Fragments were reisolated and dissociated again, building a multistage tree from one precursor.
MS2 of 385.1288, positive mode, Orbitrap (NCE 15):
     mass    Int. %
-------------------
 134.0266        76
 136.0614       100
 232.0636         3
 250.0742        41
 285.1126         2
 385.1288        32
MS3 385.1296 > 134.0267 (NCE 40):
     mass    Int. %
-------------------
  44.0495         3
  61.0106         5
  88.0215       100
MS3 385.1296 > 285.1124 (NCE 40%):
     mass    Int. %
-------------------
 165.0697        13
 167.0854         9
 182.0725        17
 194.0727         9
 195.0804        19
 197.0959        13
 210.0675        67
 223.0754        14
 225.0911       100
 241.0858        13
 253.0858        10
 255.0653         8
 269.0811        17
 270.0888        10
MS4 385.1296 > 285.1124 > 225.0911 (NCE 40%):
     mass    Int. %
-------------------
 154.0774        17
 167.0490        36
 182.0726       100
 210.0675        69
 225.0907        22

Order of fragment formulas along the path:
C14H21N6O5S+ -(C10H13N5O3)-> C4H8NO2S+
1. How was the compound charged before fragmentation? [M+H]+
2. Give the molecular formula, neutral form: C14H20N6O5S
3. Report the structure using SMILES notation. Nc1ncnc2c1ncn2C1OC(CSCCC(N)C(=O)O)C(O)C1O
4. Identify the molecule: S-adenosylhomocysteine
5. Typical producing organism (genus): Homo
